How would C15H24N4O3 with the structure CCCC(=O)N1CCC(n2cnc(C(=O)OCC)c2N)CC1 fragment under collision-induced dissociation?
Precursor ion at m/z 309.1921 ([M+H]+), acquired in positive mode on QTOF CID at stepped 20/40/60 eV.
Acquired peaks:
309.1925(19); 263.1507(100); 193.1086(3)
168.0770(2); 154.1229(14); 110.0353(9)
84.0808(51)
CCS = 181.2
